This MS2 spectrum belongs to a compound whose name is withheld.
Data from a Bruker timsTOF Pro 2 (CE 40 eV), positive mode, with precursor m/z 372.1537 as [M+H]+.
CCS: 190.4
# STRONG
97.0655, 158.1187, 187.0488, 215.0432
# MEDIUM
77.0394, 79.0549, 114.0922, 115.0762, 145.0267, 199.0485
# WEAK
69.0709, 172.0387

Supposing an [M+H]+ ion, M works out to 372.1537 - 1.0073 = 371.1464 Da.
Mass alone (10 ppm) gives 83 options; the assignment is C17H20F3N3O3, error +2.0 ppm, RDBE 8.
Peak-by-peak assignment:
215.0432 C9H6F3N2O+, loss of C8H15NO2
199.0485 C9H6F3N2+, loss of C8H15NO3
187.0488 C8H6F3N2+, loss of C9H15NO3
158.1187 C8H16NO2+, loss of C9H5F3N2O
97.0655 C6H9O+, loss of C11H12F3N3O2
Solution: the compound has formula C17H20F3N3O3 and SMILES CN(Cc1nc(-c2ccc(C(F)(F)F)cc2)no1)C1(CO)CCOCC1.
